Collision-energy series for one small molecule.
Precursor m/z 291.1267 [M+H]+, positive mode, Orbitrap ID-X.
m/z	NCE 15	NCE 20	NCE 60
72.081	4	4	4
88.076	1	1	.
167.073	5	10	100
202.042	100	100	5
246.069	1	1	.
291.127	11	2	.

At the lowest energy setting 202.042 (C12H9ClN+) is the base peak; at the highest, 167.073 (C12H9N+) is.
Q: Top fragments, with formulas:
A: 202.042 C12H9ClN+, 167.073 C12H9N+
Q: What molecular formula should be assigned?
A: C16H19ClN2O
Q: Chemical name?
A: carbinoxamine
Q: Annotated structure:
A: c1cccc(C(OCCN(C)C)c2ccc(Cl)cc2)n1
